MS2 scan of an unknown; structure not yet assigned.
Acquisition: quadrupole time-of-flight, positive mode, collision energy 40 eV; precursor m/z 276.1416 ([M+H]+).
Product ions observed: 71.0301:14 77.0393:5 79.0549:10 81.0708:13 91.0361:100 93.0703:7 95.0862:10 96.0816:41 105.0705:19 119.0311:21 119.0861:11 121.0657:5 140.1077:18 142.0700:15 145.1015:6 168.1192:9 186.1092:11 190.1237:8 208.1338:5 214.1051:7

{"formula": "C13H19F2NO3", "smiles": "CC1(C(=O)N2CCCC(CCC(=O)O)C2)CC1(F)F"}
